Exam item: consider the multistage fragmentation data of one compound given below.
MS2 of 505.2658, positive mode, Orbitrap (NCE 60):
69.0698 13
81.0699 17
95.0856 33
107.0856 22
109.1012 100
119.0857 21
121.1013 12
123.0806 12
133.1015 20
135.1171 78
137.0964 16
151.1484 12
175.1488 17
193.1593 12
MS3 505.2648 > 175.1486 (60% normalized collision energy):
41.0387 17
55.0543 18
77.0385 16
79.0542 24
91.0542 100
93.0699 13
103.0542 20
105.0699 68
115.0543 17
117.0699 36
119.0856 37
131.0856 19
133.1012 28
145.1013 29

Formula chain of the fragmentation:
C24H41O11+ -(C11H22O11)-> C13H19+
1. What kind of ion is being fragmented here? [M+H]+
2. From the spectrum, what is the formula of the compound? C24H40O11
3. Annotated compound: 2-Cyclohexen-1-one, 3,5,5-trimethyl-4-(3-((6-O-beta-D-xylopyranosyl-beta-D-glucopyranosyl)oxy)butyl)-
4. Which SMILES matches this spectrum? CC1=CC(=O)CC(C)(C)C1CCC(C)OC1OC(COC2OCC(O)C(O)C2O)C(O)C(O)C1O
